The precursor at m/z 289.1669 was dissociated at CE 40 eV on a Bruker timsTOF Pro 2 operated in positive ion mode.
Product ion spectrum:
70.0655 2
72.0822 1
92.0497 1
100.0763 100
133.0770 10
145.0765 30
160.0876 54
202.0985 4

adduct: [M+H]+
neutral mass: 288.1586
precursor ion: C15H21N4O2+
fragments: 202.0985 C11H12N3O+, 160.0876 C9H10N3+, 145.0765 C9H9N2+, 133.0770 C8H9N2+, 100.0763 C5H10NO+
neutral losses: C4H9NO (morpholine) to 202.0985
diagnostic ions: 100.0763 = methylene-morpholinium
formula: C15H20N4O2
rdbe: 8
groups: amide; tertiary amine; benzene ring; morpholine; imidazole
smiles: Cn1c(CNC(=O)CN2CCOCC2)nc2ccccc21
